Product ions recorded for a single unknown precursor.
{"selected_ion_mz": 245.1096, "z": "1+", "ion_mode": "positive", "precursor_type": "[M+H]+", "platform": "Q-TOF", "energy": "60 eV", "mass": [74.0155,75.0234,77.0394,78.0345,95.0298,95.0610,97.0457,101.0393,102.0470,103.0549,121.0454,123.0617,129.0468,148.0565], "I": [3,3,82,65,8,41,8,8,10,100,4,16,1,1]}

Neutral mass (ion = [M+H]+): 245.1096 - 1.0073 = 244.1023 Da.
formula_candidates=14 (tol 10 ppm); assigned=C14H13FN2O; error=+4.6 ppm; rdbe=9
Sub-formulas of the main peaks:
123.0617 C8H8F+, loss of C6H6N2O
121.0454 C8H6F+, loss of C6H8N2O
102.0470 C8H6+, loss of C6H8FN2O
97.0457 C6H6F+, loss of C8H8N2O
95.0298 C6H4F+, loss of C8H10N2O
75.0234 C6H3+, loss of C8H11FN2O
Output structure CC(C(=O)Nc1ccccn1)c1cccc(F)c1, formula C14H13FN2O.
